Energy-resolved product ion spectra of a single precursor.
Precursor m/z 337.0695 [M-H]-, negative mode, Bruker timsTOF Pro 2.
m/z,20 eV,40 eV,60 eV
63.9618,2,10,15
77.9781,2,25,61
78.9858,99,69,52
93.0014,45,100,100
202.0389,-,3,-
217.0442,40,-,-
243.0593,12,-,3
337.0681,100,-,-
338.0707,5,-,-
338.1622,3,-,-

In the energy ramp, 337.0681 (C15H17N2O3S2-) starts as the base peak and 93.0014 (C2H5O2S-) ends as it.
FRAGMENTS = 243.0593 C13H11N2OS-; 217.0442 C11H9N2OS-; 93.0014 C2H5O2S-; 78.9858 CH3O2S-; 77.9781 CH2O2S-; 63.9618 O2S-
FORMULA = C15H18N2O3S2
SMILES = Cc1nc(-c2cccc(C(=O)NC(C)CS(C)(=O)=O)c2)cs1
